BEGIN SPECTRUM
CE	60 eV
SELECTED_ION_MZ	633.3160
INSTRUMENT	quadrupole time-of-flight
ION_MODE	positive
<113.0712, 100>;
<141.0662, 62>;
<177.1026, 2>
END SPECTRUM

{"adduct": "[2M+H]+", "neutral_mass": "316.1535", "formula": "C16H20N4O3", "precursor_ion": "C32H41N8O6+", "fragments": "141.0662 C6H9N2O2+, 113.0712 C5H9N2O+", "smiles": "CN1CCc2ccc(NC(=O)CN3CCCNC3=O)cc2C1=O", "name": "N-(2-methyl-1-oxo-1,2,3,4-tetrahydroisoquinolin-7-yl)-2-(2-oxo-1,3-diazinan-1-yl)acetamide"}
